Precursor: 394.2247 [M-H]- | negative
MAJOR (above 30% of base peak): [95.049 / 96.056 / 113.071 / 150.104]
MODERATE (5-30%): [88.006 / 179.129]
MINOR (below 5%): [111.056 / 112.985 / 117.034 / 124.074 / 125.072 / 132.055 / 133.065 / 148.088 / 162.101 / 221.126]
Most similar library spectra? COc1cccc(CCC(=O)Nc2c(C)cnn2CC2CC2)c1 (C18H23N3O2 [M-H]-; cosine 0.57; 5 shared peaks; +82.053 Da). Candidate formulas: C14H30F5N5O2 (0.0 ppm), C18H34FNO7 (+0.1 ppm), C22H29N5O2 (-0.4 ppm), C19H33N5O2S (-8.9 ppm); 37 CHNOPSFCl formulas within 10 ppm. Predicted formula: C22H29N5O2. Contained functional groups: amide, benzene ring, pyrrolidine. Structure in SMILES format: O=C(NCCc1nnc2n1CCCCC2)C1CCCN1C(=O)Cc1ccccc1. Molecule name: 1-(2-phenylacetyl)-N-(2-{5H,6H,7H,8H,9H-[1,2,4]triazolo[4,3-a]azepin-3-yl}ethyl)pyrrolidine-2-carboxamide. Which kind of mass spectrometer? Bruker timsTOF Pro 2. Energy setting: 60 eV. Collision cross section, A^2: 197.2.
